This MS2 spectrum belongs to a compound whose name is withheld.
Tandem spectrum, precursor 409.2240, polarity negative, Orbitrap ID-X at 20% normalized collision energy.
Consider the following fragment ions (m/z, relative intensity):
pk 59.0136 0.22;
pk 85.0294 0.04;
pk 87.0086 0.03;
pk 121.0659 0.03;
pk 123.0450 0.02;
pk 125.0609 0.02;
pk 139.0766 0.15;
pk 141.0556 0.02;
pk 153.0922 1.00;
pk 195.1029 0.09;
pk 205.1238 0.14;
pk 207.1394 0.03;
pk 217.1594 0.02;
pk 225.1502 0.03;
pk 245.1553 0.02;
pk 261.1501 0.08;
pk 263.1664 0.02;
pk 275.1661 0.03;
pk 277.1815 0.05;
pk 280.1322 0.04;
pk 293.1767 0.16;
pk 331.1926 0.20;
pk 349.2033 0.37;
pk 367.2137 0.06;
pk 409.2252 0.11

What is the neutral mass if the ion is [M-H]-? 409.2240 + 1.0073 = 410.2313 Da.
Got 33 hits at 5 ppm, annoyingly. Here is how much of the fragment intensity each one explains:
C13H28F2N10O3 -0.3 ppm, 99%
C23H30N4O3 -1.3 ppm, 100%
C14H32FN8O3P -1.5 ppm, 99%
C22H34O7 +2.0 ppm, 100%
Rather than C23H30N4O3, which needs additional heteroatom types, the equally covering C22H34O7 is selected (+2.0 ppm, RDBE 6).
My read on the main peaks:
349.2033 C20H29O5-, loss of acetic acid (C2H4O2)
331.1926 C20H27O4-, loss of C2H6O3
293.1767 C17H25O4-, loss of C5H8O3
261.1501 C16H21O3-, loss of C6H12O4
205.1238 C13H17O2-, loss of C9H16O5
195.1029 C11H15O3-, loss of C11H18O4
153.0922 C9H13O2-, loss of C13H20O5
139.0766 C8H11O2-, loss of C14H22O5
59.0136 C2H3O2-, loss of C20H30O5; acetate or sugar cross-ring ion
Which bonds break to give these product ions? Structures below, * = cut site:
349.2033 *C1C(O)C2(C)OC(C)(C=C)CC(=O)C2(O)C2(C)C(O)CCC(C)(C)C12
59.0136 *OC(C)=O
We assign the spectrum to Isoforskolin, formula C22H34O7, SMILES C1(O)C(OC(C)=O)C2C(C)(C)CCC(O)C2(C)C2(O)C(=O)CC(C)(C=C)OC12C.
State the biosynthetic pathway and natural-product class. Terpenoids > Diterpenoids
Taxa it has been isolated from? Excoecaria cochinchinensis
